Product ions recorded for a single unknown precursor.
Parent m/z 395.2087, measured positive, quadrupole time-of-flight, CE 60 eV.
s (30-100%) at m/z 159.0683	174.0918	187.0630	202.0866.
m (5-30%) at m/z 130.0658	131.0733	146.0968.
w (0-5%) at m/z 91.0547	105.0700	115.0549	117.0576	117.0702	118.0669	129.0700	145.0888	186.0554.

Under [M+H]+, neutral M equals 395.2087 - 1.0073 = 394.2014 Da.
Candidates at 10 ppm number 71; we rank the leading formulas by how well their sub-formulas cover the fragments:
C19H27FN4O4 -0.5 ppm, 100%
C20H31N2O4P -1.8 ppm, 99%
C22H26N4O3 +2.4 ppm, 99%
Result: C22H26N4O3 (+2.4 ppm, RDBE 12). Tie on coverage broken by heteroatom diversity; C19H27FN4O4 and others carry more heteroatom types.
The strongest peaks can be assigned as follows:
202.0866 C12H12NO2+, loss of C10H15N3O
174.0918 C11H12NO+, loss of C11H15N3O2
146.0968 C10H12N+, loss of C12H15N3O3
131.0733 C9H9N+, loss of C13H18N3O3
130.0658 C9H8N+, loss of C13H19N3O3
Substructure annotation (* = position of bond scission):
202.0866 *C(=O)c1ccc2c(c1)C(C)(C)C(=O)N2C
174.0918 *c1ccc2c(c1)C(C)(C)C(=O)N2C
The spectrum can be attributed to 1,3,3-trimethyl-N-{[6-(morpholin-4-yl)pyridin-2-yl]methyl}-2-oxo-2,3-dihydro-1H-indole-5-carboxamide, C22H26N4O3, CN1C(=O)C(C)(C)c2cc(C(=O)NCc3cccc(N4CCOCC4)n3)ccc21.
